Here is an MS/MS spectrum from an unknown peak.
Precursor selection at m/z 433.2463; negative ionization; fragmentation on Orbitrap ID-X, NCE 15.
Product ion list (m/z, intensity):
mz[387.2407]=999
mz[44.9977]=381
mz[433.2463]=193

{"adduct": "[M+HCOO]-", "formula": "C21H32N4O3", "smiles": "CC(=O)Nc1cccc(CNC(=O)NCC2(N3CCOCC3)CCCCC2)c1"}
